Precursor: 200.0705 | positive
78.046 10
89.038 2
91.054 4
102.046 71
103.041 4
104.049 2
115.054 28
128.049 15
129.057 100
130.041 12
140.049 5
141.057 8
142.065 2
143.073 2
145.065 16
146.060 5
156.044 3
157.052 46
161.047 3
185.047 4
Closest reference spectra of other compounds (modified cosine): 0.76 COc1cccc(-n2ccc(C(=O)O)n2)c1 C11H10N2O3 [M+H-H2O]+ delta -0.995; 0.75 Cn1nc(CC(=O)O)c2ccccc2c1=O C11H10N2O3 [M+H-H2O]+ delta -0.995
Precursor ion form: [M+H-H2O]+
Exact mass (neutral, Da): 217.0739
Which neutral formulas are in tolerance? C12H11NO3 (-0.5 ppm), C10H13F2NS (+0.5 ppm), C6H12N5O2P (+4.3 ppm), C7H14F3NOS (-4.8 ppm); 5 CHNOPSFCl formulas within 5 ppm
Elemental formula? C12H11NO3
Note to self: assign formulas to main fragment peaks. 157.052 C10H7NO+, 141.057 C10H7N+, 129.057 C9H7N+, 128.049 C9H6N+, 78.046 C6H6+
Compound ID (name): 4-(3-methoxyphenyl)-1H-pyrrole-3-carboxylic acid
Translate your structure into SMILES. COc1cccc(-c2c[nH]cc2C(=O)O)c1
Instrument: Orbitrap ID-X
Collision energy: NCE 60%
